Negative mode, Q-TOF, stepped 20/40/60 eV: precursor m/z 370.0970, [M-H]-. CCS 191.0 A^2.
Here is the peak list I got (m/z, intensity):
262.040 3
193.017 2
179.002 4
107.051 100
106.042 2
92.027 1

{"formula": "C19H18ClN3O3", "groups": "amide, benzene ring, pyrimidine, aryl chloride", "name": "2-(6-chloro-4-oxo-3,4-dihydroquinazolin-3-yl)-N-[2-(3-methylphenoxy)ethyl]acetamide", "smiles": "Cc1cccc(OCCNC(=O)Cn2cnc3ccc(Cl)cc3c2=O)c1"}
